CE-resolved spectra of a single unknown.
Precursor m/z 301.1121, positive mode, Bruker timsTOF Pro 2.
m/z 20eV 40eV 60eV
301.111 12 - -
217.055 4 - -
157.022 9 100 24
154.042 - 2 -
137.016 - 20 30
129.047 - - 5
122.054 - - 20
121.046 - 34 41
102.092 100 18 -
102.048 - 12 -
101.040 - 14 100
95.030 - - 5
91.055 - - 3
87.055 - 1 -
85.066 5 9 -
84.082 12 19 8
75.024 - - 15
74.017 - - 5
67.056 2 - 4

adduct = [M+H]+
fragments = 157.022 C8H7ClF+; 122.054 C8H7F+; 121.046 C8H6F+; 102.092 C5H12NO+; 84.082 C5H10N+
formula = C14H18ClFN2O2
smiles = Clc1cc(F)ccc1C(C)NC(=O)NC1(CO)CCC1
